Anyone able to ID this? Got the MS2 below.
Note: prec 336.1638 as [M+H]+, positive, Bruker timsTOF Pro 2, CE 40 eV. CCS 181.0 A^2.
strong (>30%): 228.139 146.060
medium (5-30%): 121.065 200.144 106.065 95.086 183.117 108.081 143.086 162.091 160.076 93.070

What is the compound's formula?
C18H25NO3S
Molecular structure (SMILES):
COCCS(=O)Cc1cccc(NC(=O)C2CC3CCC2C3)c1
